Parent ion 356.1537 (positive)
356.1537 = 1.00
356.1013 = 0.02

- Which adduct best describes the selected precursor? [M+H]+
- Which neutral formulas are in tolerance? C18H21N5OS (-0.7 ppm), C15H19F2N5O3 (+2.3 ppm), C13H25NO10 (-4.0 ppm), C12H23ClF5N3O (+4.1 ppm); 28 CHNOPSFCl formulas within 5 ppm
- Candidate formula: C18H21N5OS
- Which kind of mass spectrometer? Orbitrap ID-X
- CE: NCE 20%
